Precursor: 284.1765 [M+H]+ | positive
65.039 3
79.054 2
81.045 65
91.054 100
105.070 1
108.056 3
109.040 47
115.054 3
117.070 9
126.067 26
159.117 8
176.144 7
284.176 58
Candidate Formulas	C17H21N3O (+2.7 ppm), C15H26NO2P (-3.2 ppm), C11H23F2N3O3 (-5.4 ppm), C10H18FN9 (+8.1 ppm), C14H25N3OS (-9.2 ppm); 14 CHNOPSFCl formulas within 10 ppm
Formula	C17H21N3O
Precursor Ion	C17H22N3O+
Groups	amide, benzene ring, pyrazole
Name	N-[(1-benzylcyclobutyl)methyl]-2-(1H-pyrazol-5-yl)acetamide
Smiles	O=C(Cc1ccn[nH]1)NCC1(Cc2ccccc2)CCC1
Instrument	Bruker timsTOF Pro 2
Collision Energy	stepped 20/40/60 eV
Ccs	165.4
